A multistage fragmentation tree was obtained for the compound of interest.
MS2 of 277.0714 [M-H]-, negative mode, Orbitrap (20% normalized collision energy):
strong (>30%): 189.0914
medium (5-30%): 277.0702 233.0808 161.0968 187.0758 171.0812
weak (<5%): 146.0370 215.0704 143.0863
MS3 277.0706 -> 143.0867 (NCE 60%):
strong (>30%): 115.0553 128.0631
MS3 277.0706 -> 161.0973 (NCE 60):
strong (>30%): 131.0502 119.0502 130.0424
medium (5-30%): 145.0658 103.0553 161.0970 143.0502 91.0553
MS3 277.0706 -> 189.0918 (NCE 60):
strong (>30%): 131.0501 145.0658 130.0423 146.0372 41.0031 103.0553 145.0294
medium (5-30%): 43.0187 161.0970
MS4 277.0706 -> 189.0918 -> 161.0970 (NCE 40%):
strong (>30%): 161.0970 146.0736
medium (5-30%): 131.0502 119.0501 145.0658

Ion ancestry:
C14H13O6- -(C3H2O6)-> C11H11-
C14H13O6- -(C3O5)-> C11H13O-
C14H13O6- -(C2O4)-> C12H13O2- -(CO)-> C11H13O-
Question: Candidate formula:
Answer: C14H14O6
Question: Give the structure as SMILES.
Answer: C12C3OC=C(C(=O)O)C1C=CC21OC(=O)C(CC)C1O3
Question: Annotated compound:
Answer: beta-Dihydroplumericinic acid
